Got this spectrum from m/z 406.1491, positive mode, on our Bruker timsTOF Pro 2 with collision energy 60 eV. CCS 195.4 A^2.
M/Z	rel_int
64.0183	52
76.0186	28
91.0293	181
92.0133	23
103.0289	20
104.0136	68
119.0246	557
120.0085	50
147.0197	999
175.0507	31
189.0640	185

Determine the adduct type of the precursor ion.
[M+H]+
Formula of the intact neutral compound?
C19H18F3N5O2
Annotate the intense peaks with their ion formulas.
189.0640 C8H8F3N2+, 175.0507 C9H7N2O2+, 147.0197 C7H3N2O2+, 104.0136 C6H2NO+, 91.0293 C5H3N2+, 64.0183 C4H2N+
2D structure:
CCc1noc2ncc(C(=O)N3CCN(c4cc(C(F)(F)F)ccn4)CC3)cc12
